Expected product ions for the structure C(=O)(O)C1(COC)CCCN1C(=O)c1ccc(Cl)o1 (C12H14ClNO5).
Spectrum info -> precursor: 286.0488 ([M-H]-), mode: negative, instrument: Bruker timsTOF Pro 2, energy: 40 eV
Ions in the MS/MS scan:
63.995 5
82.067 6 C5H8N-
91.990 64
98.964 13 C4ClO-
118.065 3
136.039 7 C7H6NO2-
172.042 3 C10H6NO2-
174.056 100 C10H8NO2-
210.032 3 C10H9ClNO2-
CCS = 232.6
